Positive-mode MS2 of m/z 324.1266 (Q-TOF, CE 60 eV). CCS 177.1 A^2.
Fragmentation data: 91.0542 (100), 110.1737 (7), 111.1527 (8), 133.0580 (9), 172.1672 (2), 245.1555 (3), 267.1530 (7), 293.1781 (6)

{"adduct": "[M+H]+", "candidate_formulas": "C16H21NO4S (+0.6 ppm), C8H20ClF2N5O4 (+6.6 ppm), C13H25NO4S2 (-9.8 ppm); 44 CHNOPSFCl formulas within 10 ppm", "formula": "C16H21NO4S", "fragments": "91.0542 C7H7+", "smiles": "COC(=O)C1C2CCCC2CN1S(=O)(=O)Cc1ccccc1"}
